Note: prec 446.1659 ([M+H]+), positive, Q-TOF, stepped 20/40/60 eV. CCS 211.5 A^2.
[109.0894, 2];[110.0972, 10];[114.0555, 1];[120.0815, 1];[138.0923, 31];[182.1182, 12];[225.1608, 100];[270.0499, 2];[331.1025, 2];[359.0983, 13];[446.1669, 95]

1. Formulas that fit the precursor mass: C20H26ClF2N3O4 (+1.4 ppm), C23H25ClFN3O3 (+4.0 ppm), C22H33Cl2NO2S (-5.1 ppm), C18H20FN9O4 (-8.1 ppm), C11H27F3N5O8P (+8.3 ppm); 195 CHNOPSFCl formulas within 10 ppm
2. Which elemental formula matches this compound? C20H26ClF2N3O4
3. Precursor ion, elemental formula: C20H27ClF2N3O4+
4. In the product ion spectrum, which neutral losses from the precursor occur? C4H9NO (morpholine) to 359.0983
5. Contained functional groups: amide, tertiary amine, benzene ring, piperidine, morpholine, aryl chloride
6. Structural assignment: c1c(NC(=O)C(C)N2CCC(C(=O)N3CCOCC3)CC2)ccc(OC(F)F)c1Cl
